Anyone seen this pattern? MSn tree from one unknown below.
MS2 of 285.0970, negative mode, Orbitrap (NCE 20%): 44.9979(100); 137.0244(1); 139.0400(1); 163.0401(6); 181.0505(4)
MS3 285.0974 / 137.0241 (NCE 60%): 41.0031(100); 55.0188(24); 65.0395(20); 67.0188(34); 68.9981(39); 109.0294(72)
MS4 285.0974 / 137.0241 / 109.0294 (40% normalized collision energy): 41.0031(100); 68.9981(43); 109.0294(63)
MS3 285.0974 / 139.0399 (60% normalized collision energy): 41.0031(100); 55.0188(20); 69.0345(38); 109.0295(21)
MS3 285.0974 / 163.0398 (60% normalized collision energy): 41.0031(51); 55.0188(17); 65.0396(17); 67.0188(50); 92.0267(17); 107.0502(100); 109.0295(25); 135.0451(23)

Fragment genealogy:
C13H17O7-, minus C6H12O4 gives C7H5O3-, minus CO gives C6H5O2-
C13H17O7-, minus C6H10O4 gives C7H7O3-
C13H17O7-, minus C4H10O4 gives C9H7O3-
What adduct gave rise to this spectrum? [M+HCOO]-
Chemical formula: C12H16O5
Chemical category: Carbonyl compounds
Structure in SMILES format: CC(C)(O)C1OC1C1=CC(=O)C2(C)OC2C1O
Identify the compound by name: Acremine I
